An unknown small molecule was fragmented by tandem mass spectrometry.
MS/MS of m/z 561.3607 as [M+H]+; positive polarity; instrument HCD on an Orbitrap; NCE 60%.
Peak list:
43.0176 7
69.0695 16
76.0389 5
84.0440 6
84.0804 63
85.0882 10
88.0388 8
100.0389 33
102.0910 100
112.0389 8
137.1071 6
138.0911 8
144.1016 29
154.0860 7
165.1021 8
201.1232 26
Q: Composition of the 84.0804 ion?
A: C5H10N+
Q: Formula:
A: C25H48N6O8
Q: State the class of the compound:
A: Carboxylic acid derivatives
Q: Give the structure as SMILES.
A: N(CCCCCN(O)C(=O)CCC(=O)NCCCCCN(O)C(C)=O)C(=O)CCC(=O)N(O)CCCCCN
Q: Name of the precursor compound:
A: deferoxamine
